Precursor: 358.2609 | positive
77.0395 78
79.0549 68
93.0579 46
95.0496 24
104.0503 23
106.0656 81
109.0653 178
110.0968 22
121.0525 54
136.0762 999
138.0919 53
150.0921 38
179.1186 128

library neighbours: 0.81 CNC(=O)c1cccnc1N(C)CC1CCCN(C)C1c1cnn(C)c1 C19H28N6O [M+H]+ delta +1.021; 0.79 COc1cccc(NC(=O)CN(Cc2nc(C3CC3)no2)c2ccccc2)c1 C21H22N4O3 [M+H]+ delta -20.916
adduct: [M+H]+
neutral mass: 357.2529
formula: C20H31N5O
fragments: 179.1186 C10H15N2O+; 136.0762 C8H10NO+; 106.0656 C7H8N+; 79.0549 C6H7+; 77.0395 C6H5+
smiles: COc1cc(C)nc(CN(C)CC2CCCN(C)C2c2ccnn2C)c1
instrument: Bruker timsTOF Pro 2
collision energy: 60 eV
ccs: 182.8
